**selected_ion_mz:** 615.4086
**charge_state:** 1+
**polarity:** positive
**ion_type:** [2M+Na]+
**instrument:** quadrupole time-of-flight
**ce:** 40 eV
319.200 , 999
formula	C16H28N2O3
fragments	319.200 C16H28N2NaO3+
rdbe	4
